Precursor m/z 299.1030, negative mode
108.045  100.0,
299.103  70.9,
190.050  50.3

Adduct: [M-H]-
Formula: C16H16N2O4
Fragments: 190.050 C10H8NO3-, 108.045 C6H6NO-
Groups: carboxylic acid; amide; benzene ring
Name: 3-[4-(5-cyclopropyl-1,2-oxazole-3-amido)phenyl]propanoic acid
Smiles: O=C(O)CCc1ccc(NC(=O)c2cc(C3CC3)on2)cc1
Instrument: Orbitrap ID-X
Collision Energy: NCE 20
